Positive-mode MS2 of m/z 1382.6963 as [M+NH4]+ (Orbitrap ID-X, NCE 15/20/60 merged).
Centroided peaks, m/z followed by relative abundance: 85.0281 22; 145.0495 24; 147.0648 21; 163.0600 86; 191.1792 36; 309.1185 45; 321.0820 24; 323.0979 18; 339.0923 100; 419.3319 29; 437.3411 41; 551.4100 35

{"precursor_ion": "C65H108NO30+", "fragments": "551.4100 C36H55O4+, 309.1185 C12H21O9+, 163.0600 C6H11O5+, 145.0495 C6H9O4+, 85.0281 C4H5O2+", "formula": "C65H104O30", "rdbe": "14", "class": "Lipids and lipid-like molecules > Prenol lipids > Terpene glycosides", "smiles": "CCCC=CC(=O)OC1CC(C)(C)CC2C13C(O)CC1(C)C4(C)CCC5C(C)(C)C(OC6OC(C(=O)O)C(O)C(OC7OC(CO)C(O)C(O)C7OC7OC(C)C(O)C(O)C7OC7OCC(O)(CO)C7O)C6OC6OC(CO)C(O)C(O)C6O)CCC5(C)C4CCC21OC3O"}
